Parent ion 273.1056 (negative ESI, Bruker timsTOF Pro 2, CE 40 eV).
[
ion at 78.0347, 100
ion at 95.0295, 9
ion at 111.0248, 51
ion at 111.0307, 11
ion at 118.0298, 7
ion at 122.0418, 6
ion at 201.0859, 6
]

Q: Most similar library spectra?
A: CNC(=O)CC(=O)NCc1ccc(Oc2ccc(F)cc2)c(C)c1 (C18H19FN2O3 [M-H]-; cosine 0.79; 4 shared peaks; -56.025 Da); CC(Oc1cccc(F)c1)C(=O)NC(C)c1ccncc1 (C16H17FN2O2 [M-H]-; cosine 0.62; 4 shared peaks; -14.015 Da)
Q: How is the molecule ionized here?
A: [M-H]-
Q: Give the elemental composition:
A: C15H15FN2O2
Q: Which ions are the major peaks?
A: 111.0248 C6H4FO-, 95.0295 C6H4F-, 78.0347 C5H4N-
Q: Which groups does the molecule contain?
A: amide; benzene ring; pyridine; aryl fluoride
Q: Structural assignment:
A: CC(Oc1ccc(F)cc1)C(=O)NCc1ccncc1
